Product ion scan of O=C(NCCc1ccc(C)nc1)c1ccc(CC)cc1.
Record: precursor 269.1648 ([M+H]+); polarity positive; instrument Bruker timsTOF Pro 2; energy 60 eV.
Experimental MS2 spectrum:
120.081 [1.00] (C8H10N+), 107.073 [0.16] (C7H9N+), 106.066 [0.19] (C7H8N+), 104.050 [0.10] (C7H6N+), 92.050 [0.27] (C6H6N+), 91.055 [0.11] (C7H7+), 79.055 [0.08] (C6H7+), 77.039 [0.41] (C6H5+)
Collision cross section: 168.5
